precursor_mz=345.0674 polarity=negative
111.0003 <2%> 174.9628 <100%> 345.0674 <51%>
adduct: [M-H]-
formula: C14H19ClN2O4S
smiles: CC1(C)CC1NC(=O)C(CO)NS(=O)(=O)c1ccc(Cl)cc1
instrument: Bruker timsTOF Pro 2
collision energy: 20 eV
ccs: 178.1
